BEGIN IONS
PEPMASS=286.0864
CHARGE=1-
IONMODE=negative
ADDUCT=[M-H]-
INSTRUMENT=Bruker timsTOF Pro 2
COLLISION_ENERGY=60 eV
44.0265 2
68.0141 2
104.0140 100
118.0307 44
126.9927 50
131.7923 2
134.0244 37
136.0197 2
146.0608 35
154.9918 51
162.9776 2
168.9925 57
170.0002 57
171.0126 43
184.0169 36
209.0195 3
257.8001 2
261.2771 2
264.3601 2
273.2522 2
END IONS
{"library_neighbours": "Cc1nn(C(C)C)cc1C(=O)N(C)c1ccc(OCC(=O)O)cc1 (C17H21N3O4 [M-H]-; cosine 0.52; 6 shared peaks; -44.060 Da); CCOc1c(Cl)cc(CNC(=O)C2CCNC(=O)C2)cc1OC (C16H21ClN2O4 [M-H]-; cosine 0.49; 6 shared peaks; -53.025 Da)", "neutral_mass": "287.0924", "formula": "C13H18ClNO4", "fragments": "184.0169 C8H7ClNO2-; 154.9918 C7H4ClO2-; 146.0608 C9H8NO-", "groups": "carboxylic acid; methoxy; secondary amine; benzene ring; aryl chloride", "smiles": "CCOc1cc(CNCCC(=O)O)cc(Cl)c1OC"}
